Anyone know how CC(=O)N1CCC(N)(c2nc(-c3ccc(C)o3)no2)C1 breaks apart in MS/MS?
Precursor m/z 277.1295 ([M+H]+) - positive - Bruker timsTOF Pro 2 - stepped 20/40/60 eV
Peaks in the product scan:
- ++ (5-30%): 96.045 [C5H6NO+] / 123.056 [C6H7N2O+] / 155.082 / 192.077 [C9H10N3O2+] / 235.119 [C11H15N4O2+]
- +++ (>30%): 85.077 [C4H9N2+] / 127.087 [C6H11N2O+]
